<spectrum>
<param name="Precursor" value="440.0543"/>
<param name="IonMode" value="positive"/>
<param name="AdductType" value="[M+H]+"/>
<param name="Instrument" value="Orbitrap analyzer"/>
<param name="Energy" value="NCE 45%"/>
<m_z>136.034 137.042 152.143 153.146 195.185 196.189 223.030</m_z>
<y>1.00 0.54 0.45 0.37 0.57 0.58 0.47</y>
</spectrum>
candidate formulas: C18H15F2N3O4S2 (-0.4 ppm), C23H18ClNO2S2 (+0.6 ppm), C13H10F5N7O3S (-3.6 ppm); 158 CHNOPSFCl formulas within 5 ppm
formula: C18H15F2N3O4S2
precursor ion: C18H16F2N3O4S2+
rdbe: 12
groups: amide; sulfone; benzene ring; thiophene
smiles: CC1CC(NC(=O)c2ccc(-c3noc(C(F)F)n3)cc2)c2ccsc2S1(=O)=O
